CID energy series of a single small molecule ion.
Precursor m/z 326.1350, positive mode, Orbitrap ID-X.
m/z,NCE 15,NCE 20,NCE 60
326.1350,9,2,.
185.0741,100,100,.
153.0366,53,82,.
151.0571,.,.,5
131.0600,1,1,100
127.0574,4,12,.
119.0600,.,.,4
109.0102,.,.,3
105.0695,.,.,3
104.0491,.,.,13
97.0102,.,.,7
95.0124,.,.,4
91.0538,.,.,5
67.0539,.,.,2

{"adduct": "[M+H]+", "fragments": "185.0741 C8H13N2OS+, 153.0366 C8H9OS+, 127.0574 C7H11S+", "formula": "C15H23N3OS2", "smiles": "CCc1c(C(=O)NNC(=S)NC2CCCCC2)csc1C"}
